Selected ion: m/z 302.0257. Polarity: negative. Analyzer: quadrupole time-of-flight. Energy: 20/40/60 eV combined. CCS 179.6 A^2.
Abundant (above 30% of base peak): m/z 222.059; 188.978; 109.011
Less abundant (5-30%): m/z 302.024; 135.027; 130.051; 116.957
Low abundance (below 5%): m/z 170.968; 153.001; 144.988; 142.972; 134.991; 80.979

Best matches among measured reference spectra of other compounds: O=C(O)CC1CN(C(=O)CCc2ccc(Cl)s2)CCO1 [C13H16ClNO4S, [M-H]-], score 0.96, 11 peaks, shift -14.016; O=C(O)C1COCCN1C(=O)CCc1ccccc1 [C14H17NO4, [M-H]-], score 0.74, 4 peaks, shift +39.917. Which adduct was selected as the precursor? [M-H]-. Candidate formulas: C16H8F3NS (+0.1 ppm), C12H14ClNO4S (-0.8 ppm), C11H6FN7OS (-2.9 ppm), C8H15FNO6PS (-3.9 ppm), C13H10ClN5S (-5.2 ppm); 62 CHNOPSFCl formulas within 10 ppm. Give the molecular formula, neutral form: C12H14ClNO4S. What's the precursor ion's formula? C12H13ClNO4S-. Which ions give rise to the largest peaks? 222.059 C11H12NO2S-, 130.051 C5H8NO3-, 109.011 C6H5S-. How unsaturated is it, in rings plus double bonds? 6. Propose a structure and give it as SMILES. O=C(O)C1COCCN1C(=O)CCc1ccc(Cl)s1.
